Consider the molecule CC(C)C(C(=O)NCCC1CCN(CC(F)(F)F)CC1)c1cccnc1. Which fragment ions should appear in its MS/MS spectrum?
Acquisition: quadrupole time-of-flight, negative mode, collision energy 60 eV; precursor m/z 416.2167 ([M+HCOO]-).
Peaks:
| m/z | rel. int. | ion |
|---|---|---|
| 116.0492 | 9 | C8H6N- |
| 118.0655 | 100 | C8H8N- |
| 134.0976 | 31 | C9H12N- |
